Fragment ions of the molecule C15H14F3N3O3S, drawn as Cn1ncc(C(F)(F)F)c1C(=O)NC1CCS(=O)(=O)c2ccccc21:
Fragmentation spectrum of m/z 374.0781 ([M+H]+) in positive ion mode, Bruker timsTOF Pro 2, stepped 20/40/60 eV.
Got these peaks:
strong (>30%): 116.062 117.070 135.027 181.032 194.054 374.079
medium (5-30%): 91.055 115.055 131.042 134.019 134.035 151.022 151.048 154.042 174.048 177.028
